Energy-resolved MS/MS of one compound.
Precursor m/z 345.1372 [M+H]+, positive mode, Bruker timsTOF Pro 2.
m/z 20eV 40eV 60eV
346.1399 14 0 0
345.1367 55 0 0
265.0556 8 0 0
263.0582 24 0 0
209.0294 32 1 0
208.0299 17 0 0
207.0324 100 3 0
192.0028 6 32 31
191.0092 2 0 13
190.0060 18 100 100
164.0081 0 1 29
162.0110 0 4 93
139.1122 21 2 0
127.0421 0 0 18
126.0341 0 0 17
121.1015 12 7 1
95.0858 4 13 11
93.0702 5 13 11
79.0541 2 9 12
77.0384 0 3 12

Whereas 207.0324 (C10H8ClN2O+) is the most intense fragment under gentle conditions, 190.0060 (C10H5ClNO+) prevails under harsh ones.
Q: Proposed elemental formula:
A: C19H21ClN2O2
Q: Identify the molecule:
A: 5-chloro-N-{6-oxaspiro[4.5]decan-9-yl}quinoline-8-carboxamide
Q: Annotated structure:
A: O=C(NC1CCOC2(CCCC2)C1)c1ccc(Cl)c2cccnc12
